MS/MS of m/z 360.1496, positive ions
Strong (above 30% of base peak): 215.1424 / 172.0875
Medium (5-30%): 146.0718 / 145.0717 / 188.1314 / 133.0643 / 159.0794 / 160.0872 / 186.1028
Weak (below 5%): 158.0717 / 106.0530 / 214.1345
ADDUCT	[M+H]+
FORMULA	C17H21N5O2S
FRAGMENTS	214.1345 C13H16N3+, 188.1314 C12H16N2+, 186.1028 C11H12N3+, 172.0875 C10H10N3+, 160.0872 C9H10N3+, 158.0717 C9H8N3+, 146.0718 C8H8N3+
GROUPS	aniline nitrogen, sulfonamide, benzene ring, imidazole, pyrazole
SMILES	Cn1cc(S(=O)(=O)Nc2ccc3[nH]c(C4CCCCC4)nc3c2)cn1
INSTRUMENT	Bruker timsTOF Pro 2
COLLISION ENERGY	60 eV
CCS	196.2
